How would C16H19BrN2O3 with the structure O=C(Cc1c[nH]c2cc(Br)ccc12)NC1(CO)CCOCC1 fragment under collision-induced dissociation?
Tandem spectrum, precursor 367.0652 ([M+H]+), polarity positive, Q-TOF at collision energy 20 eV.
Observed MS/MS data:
97.065[47] "C6H9O+", 132.102[105] "C6H14NO2+", 207.976[520] "C9H7BrN+", 235.971[94] "C10H7BrNO+", 252.998[1000] "C10H10BrN2O+", 349.055[165] "C16H18BrN2O2+",
367.065[570] "C16H20BrN2O3+"
Ion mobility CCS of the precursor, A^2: 175.4
